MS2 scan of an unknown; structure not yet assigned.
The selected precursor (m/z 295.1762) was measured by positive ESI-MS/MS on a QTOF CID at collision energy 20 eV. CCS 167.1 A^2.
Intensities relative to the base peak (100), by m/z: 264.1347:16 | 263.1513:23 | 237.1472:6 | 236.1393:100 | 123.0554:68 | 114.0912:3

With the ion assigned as [M+H]+, the free molecule has mass 295.1762 - 1.0073 = 294.1689.
15 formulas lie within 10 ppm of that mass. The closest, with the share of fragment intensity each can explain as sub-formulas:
C14H22N4O3 -0.9 ppm, 100%
C9H23ClN8O +2.0 ppm, 69%
C8H23N8O2P +2.6 ppm, 69%
C10H18N10O +8.2 ppm, 89%
No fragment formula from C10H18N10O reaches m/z 263.1513, yet C14H22N4O3 explains it as C13H19N4O2+.
Best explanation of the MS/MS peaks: C14H22N4O3 (-0.9 ppm, RDBE 6).
Peak-by-peak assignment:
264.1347 C13H18N3O3+, loss of methylamine (CH5N)
263.1513 C13H19N4O2+, loss of methanol (CH4O)
236.1393 C12H18N3O2+, loss of C2H5NO
123.0554 C6H7N2O+, loss of C8H16N2O2
114.0912 C6H12NO+, loss of C8H11N3O2
Structural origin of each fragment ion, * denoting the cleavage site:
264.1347 *C(=O)C1(COC)CCCN1C(=O)c1cnn(CC)c1
263.1513 *CC1(C(=O)NC)CCCN1C(=O)c1cnn(CC)c1
236.1393 *C1(COC)CCCN1C(=O)c1cnn(CC)c1
123.0554 *C(=O)c1cnn(CC)c1
The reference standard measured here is 1-(1-ethyl-1H-pyrazole-4-carbonyl)-2-(methoxymethyl)-N-methylpyrrolidine-2-carboxamide, C14H22N4O3, CCn1cc(C(=O)N2CCCC2(COC)C(=O)NC)cn1.
Heads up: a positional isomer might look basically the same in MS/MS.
